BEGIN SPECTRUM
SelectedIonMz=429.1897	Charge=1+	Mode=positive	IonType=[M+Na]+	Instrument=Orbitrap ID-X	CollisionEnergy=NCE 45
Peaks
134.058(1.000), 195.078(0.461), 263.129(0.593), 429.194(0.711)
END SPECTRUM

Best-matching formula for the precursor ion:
C23H26N4NaO3+
How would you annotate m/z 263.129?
C16H15N4+
Formula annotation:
C23H26N4O3
What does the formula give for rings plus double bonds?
13
Identify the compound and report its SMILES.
COc1ccccc1OCC(=O)N1CC2CN(c3nc4ccccc4n3C)CC2C1
